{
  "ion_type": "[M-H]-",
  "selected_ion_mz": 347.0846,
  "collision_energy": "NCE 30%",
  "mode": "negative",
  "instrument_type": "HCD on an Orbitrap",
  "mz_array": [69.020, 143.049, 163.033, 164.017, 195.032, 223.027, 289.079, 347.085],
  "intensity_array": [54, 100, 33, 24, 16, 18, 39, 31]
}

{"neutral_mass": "348.0932", "formula": "C20H16N2O2S", "precursor_ion": "C20H15N2O2S-"}
